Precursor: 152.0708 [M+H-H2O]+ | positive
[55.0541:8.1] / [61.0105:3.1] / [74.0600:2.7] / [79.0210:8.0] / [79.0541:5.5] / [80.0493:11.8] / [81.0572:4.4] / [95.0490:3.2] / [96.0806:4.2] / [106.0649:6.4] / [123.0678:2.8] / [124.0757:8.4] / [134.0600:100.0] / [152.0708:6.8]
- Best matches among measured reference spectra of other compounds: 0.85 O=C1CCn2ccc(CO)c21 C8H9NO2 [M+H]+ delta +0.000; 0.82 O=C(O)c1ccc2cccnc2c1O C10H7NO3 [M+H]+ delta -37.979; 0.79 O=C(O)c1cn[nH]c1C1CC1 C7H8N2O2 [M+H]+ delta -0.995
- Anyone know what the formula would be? C8H11NO3
- Annotate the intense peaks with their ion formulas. 134.0600 C8H8NO+; 124.0757 C7H10NO+; 106.0649 C7H8N+; 96.0806 C6H10N+; 81.0572 C5H7N+; 80.0493 C5H6N+
- Class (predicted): Pyridoxines
- Biosynthetic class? Alkaloids > Nicotinic acid alkaloids
- Proposed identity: pyridoxine
- Suggested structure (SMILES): Cc1ncc(CO)c(CO)c1O
- Instrument: Orbitrap ID-X
- Which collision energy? 30% (normalized)
